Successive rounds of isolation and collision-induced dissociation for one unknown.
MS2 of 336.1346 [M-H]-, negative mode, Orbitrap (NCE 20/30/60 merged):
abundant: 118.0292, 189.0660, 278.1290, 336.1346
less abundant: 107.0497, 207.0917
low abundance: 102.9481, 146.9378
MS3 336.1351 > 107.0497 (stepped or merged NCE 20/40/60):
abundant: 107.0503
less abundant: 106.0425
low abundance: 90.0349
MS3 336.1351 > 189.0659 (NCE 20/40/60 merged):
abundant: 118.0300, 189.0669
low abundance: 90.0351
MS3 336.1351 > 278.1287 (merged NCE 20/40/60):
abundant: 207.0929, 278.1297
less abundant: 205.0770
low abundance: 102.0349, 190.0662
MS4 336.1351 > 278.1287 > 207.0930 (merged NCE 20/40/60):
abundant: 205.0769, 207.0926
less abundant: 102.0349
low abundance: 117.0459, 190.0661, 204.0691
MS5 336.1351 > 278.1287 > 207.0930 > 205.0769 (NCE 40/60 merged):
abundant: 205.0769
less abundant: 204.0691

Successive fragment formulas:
C19H18N3O3- -(C12H11N3O2)-> C7H7O-
C19H18N3O3- -(C9H9NO)-> C10H9N2O2-
C19H18N3O3- -(C2H2O2)-> C17H16N3O-
FORMULA	C19H19N3O3
SMILES	CCc1nnc(-c2cccc(OCC(=O)Nc3ccccc3C)c2)o1
